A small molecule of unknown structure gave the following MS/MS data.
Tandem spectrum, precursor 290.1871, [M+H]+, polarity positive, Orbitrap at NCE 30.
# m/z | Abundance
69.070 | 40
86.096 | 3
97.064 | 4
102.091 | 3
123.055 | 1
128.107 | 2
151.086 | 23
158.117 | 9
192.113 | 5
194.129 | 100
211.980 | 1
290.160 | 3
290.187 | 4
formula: C16H23N3O2
smiles: COc1ccc(N2CCN(C(=O)C3CCCC3)CC2)nc1
